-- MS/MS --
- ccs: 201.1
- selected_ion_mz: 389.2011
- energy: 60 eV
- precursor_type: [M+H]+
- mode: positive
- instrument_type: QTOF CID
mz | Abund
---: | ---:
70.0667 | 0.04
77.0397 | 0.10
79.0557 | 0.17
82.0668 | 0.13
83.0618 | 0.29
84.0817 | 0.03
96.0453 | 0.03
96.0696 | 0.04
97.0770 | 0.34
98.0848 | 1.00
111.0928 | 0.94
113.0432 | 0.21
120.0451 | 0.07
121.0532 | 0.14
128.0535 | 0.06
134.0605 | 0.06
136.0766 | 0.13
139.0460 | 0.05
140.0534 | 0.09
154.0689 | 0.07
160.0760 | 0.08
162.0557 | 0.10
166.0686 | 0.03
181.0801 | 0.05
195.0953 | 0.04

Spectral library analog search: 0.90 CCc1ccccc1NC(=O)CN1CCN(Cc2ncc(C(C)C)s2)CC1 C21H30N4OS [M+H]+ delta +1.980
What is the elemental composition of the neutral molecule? C20H28N4O2S
What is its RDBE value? 9
Which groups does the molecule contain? amide; methoxy; tertiary amine; benzene ring; piperazine; thiazole
Structural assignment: COc1ccccc1NC(=O)CN1CCN(Cc2ncc(C(C)C)s2)CC1
